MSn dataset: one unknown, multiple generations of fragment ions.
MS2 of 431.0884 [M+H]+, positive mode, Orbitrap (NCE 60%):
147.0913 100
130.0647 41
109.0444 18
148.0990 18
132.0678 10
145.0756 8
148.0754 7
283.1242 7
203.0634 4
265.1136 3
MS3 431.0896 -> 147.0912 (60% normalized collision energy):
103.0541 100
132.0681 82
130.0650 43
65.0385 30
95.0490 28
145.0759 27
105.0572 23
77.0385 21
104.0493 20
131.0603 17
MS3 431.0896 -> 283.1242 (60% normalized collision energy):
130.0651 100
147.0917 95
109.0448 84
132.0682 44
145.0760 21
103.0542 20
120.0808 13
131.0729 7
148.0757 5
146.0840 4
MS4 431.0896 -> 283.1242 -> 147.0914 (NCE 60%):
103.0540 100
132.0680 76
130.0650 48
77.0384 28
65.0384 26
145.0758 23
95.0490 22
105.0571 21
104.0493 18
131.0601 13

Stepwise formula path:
C21H20FN2O3S2+ -(C12H9FO3S2)-> C9H11N2+
C21H20FN2O3S2+ -(C4H4O2S2)-> C17H16FN2O+ -(C8H5FO)-> C9H11N2+
Neutral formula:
C21H19FN2O3S2
What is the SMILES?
O=C(Cc1ccc(F)cc1)Nc1ccc2c(c1)N(S(=O)(=O)c1cccs1)CCC2
